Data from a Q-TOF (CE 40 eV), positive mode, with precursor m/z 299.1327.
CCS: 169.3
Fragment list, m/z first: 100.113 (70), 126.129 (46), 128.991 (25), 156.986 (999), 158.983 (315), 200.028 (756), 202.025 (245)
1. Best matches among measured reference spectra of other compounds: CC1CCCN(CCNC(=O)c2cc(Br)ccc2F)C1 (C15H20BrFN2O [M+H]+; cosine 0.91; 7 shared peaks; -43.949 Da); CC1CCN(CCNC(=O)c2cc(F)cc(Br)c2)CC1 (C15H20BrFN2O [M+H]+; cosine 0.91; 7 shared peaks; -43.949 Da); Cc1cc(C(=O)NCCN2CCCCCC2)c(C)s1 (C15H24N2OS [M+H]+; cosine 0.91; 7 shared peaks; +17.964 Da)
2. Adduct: [M+H]+
3. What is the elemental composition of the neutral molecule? C15H20ClFN2O
4. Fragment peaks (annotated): 200.028 C9H8ClFNO+; 156.986 C7H3ClFO+; 126.129 C8H16N+; 100.113 C6H14N+
5. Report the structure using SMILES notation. C1(C)CCN(CCNC(=O)c2ccc(Cl)cc2F)CC1
